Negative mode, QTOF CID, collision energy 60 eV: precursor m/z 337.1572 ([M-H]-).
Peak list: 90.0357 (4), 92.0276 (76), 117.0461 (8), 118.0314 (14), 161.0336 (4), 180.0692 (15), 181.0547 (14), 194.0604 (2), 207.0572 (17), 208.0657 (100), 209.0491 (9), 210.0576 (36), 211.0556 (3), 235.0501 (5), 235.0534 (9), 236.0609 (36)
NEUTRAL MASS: 338.1630
PRECURSOR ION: C20H21N2O3-
FRAGMENTS: 236.0609 C14H8N2O2-; 210.0576 C13H8NO2-; 208.0657 C13H8N2O-; 207.0572 C13H7N2O-; 92.0276 C6H4O-
FORMULA: C20H22N2O3
GROUPS: amide; benzene ring
SMILES: NC(=O)c1ccccc1NC(=O)c1cccc(OC2CCCCC2)c1
